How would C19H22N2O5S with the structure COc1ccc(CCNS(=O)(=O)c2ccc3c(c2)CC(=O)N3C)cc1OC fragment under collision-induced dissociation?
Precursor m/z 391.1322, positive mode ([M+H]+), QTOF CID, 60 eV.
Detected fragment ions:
strong (>30%): 79.0543 91.0542 105.0699 117.0576 118.0651 121.0650 134.0730 135.0443 146.0606 150.0680 162.0551 165.0915
CCS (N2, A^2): 180.5
